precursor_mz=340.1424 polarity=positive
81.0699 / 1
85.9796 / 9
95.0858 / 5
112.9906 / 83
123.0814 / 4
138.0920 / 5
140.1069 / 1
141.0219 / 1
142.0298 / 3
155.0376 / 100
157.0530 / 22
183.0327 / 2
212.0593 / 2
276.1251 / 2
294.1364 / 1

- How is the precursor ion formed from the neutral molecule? [M+H]+
- Formulas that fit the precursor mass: C16H22ClN3O3 (+0.5 ppm), C13H21F3N3O2P (+8.2 ppm), C12H26ClN5S2 (+9.8 ppm); 49 CHNOPSFCl formulas within 10 ppm
- Write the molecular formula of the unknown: C16H22ClN3O3
- Major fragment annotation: 157.0530 C7H10ClN2+; 155.0376 C7H8ClN2+; 138.0920 C8H12NO+; 112.9906 C4H2ClN2+; 95.0858 C7H11+
- SMILES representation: CC(C)c1ncc(Cl)c(C(=O)N2CCCCC2CCC(=O)O)n1
- Instrument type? Bruker timsTOF Pro 2
- CE: 40 eV
- Collision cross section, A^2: 173.6
